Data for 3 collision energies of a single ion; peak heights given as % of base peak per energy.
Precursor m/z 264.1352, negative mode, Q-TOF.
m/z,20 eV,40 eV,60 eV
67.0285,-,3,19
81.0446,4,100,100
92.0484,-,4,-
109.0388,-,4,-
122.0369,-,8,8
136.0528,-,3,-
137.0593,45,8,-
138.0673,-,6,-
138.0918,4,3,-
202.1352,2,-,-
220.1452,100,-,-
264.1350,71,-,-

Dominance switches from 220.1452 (C12H18N3O-) to 81.0446 (C4H5N2-) across the collision energy range.
What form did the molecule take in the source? [M-H]-
Which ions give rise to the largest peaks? 220.1452 C12H18N3O-; 137.0593 C8H9O2-; 81.0446 C4H5N2-; 67.0285 C3H3N2-
So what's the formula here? C13H19N3O3
Top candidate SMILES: Cn1cncc1C(=O)N(CC(=O)O)C1CCCCC1
Which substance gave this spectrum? 2-[N-cyclohexyl-1-(1-methyl-1H-imidazol-5-yl)formamido]acetic acid
